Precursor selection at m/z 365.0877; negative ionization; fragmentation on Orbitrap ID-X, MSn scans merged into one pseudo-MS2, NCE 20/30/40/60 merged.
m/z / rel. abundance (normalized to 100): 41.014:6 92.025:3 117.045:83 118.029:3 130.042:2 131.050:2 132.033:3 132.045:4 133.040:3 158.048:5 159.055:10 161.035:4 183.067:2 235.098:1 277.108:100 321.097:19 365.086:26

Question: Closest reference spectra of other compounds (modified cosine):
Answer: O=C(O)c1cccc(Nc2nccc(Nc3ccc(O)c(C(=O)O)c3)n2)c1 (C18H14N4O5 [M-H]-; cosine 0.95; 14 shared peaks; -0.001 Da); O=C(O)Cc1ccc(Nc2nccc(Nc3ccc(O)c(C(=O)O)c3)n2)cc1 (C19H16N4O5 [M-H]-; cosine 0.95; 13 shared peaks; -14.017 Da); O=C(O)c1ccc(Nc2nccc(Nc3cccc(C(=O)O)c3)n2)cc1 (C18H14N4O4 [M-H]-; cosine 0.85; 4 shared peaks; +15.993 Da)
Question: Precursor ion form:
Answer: [M-H]-
Question: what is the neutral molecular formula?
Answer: C18H14N4O5
Question: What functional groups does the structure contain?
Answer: carboxylic acid; phenol; aniline nitrogen; benzene ring; pyrimidine
Question: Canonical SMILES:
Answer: O=C(O)c1ccc(Nc2nccc(Nc3ccc(O)c(C(=O)O)c3)n2)cc1
